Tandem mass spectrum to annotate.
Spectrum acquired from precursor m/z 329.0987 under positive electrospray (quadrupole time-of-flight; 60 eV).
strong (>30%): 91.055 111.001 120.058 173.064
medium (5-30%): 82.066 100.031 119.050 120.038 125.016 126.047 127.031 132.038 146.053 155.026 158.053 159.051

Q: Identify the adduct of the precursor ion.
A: [M+H]+
Q: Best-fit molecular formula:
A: C14H15ClF2N4O
Q: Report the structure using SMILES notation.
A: FC(F)c1nnc2n1CCN(CCOc1cccc(Cl)c1)C2
